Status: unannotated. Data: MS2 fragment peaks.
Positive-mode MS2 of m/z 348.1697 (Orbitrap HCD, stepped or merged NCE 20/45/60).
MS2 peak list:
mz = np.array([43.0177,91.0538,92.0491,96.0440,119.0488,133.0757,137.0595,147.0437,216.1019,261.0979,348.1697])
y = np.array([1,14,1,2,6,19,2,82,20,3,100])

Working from [M+H]+: M = 348.1697 - 1.0073 = 347.1624 Da.
Got 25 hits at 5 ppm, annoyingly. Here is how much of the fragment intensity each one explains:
C11H19F2N9O2 -1.6 ppm, 98%
C21H21N3O2 -2.7 ppm, 98%
C12H23FN7O2P -3.1 ppm, 98%
C13H23ClFN7O -3.6 ppm, 98%
C14H21N9S -4.7 ppm, 92%
Coverage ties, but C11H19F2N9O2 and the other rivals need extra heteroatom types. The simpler C21H21N3O2 is right (-2.7 ppm; RDBE 13).
Can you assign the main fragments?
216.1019 C13H14NO2+, loss of C8H8N2
147.0437 C9H7O2+, loss of C12H15N3
133.0757 C8H9N2+, loss of C13H13NO2
119.0488 C8H7O+, loss of C13H15N3O
91.0538 C7H7+, loss of C14H15N3O2
Annotated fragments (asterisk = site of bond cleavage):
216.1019 *C1CCN(C(=O)c2ccc(C(C)=O)cc2)C1
147.0437 *C(=O)c1ccc(C(C)=O)cc1
133.0757 *n1c(C)nc2ccccc21
119.0488 *c1ccc(C(C)=O)cc1
These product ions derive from CC(=O)c1ccc(C(=O)N2CCC(n3c(C)nc4ccccc43)C2)cc1, molecular formula C21H21N3O2.
